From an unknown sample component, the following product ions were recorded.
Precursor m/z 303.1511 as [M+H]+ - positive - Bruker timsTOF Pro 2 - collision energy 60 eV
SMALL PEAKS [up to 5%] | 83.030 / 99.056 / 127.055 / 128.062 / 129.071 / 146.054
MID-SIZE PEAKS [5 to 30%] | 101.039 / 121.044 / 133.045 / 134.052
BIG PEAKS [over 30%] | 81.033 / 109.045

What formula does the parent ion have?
C17H20FN2O2+
What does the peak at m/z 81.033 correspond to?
C5H5O+
Composition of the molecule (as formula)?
C17H19FN2O2
Name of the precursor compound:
3-{[1-(2-fluorophenyl)cyclopropyl]methyl}-1-[(furan-2-yl)methyl]-1-methylurea
Assigned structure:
CN(Cc1ccco1)C(=O)NCC1(c2ccccc2F)CC1
